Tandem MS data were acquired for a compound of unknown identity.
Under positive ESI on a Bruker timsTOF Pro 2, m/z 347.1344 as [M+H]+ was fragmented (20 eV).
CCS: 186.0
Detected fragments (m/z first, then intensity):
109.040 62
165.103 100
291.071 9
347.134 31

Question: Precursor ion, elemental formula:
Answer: C17H20FN4OS+
Question: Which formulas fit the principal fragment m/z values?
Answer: 291.071 C13H12FN4OS+; 165.103 C9H13N2O+; 109.040 C5H5N2O+
Question: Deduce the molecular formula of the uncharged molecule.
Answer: C17H19FN4OS
Question: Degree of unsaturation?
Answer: 10
Question: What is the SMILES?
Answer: c12nc(NC(=O)c3cnn(C(C)(C)C)c3C)sc1ccc(F)c2C
Question: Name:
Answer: 1-tert-butyl-N-(5-fluoro-4-methyl-1,3-benzothiazol-2-yl)-5-methyl-1H-pyrazole-4-carboxamide
